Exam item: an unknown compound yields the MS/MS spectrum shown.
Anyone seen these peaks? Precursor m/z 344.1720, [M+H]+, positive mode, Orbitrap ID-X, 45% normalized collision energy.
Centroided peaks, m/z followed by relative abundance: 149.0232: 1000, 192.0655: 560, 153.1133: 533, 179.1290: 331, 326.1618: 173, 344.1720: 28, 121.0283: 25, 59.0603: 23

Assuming [M+H]+, what neutral mass results? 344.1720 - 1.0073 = 343.1647 Da.
Considering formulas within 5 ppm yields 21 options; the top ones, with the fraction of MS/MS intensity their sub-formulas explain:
C17H21N5O3 +0.8 ppm, 100%
C15H23F2N5S +1.5 ppm, 93%
C14H22FN5O4 -2.5 ppm, 100%
C12H22ClN9O +3.3 ppm, 100%
Rather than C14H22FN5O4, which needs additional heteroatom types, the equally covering C17H21N5O3 is selected (+0.8 ppm, RDBE 10).
Annotated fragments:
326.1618 C17H20N5O2+, loss of water (H2O)
192.0655 C10H10NO3+, loss of C7H12N4
179.1290 C9H15N4+, loss of C8H7NO3
153.1133 C7H13N4+, loss of C10H9NO3
149.0232 C8H5O3+, loss of C9H17N5
Fragment-to-structure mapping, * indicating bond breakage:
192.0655 *CCNC(=O)c1ccc2c(c1)OCO2
179.1290 *CCNc1cc(NCC)nc(C)n1
153.1133 *Nc1cc(NCC)nc(C)n1
149.0232 *C(=O)c1ccc2c(c1)OCO2
This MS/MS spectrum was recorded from CCNc1cc(NCCNC(=O)c2ccc3c(c2)OCO3)nc(C)n1, which has the formula C17H21N5O3.
